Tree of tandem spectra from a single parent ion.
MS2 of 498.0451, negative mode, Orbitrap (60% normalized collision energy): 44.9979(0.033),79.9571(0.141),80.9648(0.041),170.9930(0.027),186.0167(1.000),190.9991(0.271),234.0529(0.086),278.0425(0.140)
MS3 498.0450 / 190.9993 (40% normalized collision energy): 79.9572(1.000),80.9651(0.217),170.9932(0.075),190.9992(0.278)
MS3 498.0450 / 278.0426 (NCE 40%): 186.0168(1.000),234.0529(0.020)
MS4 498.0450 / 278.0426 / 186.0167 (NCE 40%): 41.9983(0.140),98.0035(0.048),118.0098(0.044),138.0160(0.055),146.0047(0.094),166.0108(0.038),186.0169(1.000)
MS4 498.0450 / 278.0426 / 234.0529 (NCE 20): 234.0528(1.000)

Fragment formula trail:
C19H14F6NO6S-, minus C15H8F3NO3 gives C4H6F3O3S-
- How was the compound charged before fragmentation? [M+HCOO]-
- What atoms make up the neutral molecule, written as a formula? C18H13F6NO4S
- SMILES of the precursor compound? N#Cc1c(Oc2cccc(OS(=O)(=O)CCCC(F)(F)F)c2)cccc1C(F)(F)F
- Give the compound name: BAY 59-3074
